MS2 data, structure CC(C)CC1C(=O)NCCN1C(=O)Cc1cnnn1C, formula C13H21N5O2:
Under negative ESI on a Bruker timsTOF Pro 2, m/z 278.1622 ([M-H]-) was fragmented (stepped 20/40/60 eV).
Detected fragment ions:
30-100%:
122.036; 278.162
5-30%:
79.006; 96.056; 155.119; 181.098
0-5%:
139.062; 191.057; 234.112; 235.156
Ion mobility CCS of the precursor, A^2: 170.7
